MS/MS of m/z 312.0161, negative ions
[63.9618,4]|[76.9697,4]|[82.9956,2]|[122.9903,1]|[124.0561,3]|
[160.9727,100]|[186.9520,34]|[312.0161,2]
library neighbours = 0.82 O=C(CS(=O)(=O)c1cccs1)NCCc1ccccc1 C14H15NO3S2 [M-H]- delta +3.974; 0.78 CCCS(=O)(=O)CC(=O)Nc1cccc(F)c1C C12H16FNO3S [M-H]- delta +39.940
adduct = [M-H]-
neutral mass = 313.0243
formula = C13H12FNO3S2
smiles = Cc1ccc(F)cc1NC(=O)CS(=O)(=O)c1cccs1
name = N-(5-fluoro-2-methylphenyl)-2-(thiophen-2-ylsulfonyl)acetamide
instrument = Orbitrap ID-X
collision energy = NCE 30%
